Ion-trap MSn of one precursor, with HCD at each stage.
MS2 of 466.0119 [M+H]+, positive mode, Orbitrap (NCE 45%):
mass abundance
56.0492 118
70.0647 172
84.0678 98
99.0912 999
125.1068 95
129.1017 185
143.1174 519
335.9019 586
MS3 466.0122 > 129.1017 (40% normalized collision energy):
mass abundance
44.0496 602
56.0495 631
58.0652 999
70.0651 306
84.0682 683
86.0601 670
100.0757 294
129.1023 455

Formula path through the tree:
C19H22Br2N3O+ -(C13H9Br2N)-> C6H13N2O+
formula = C19H21Br2N3O
smiles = C1CN(CC(O)Cn2c3ccc(Br)cc3c3cc(Br)ccc32)CCN1
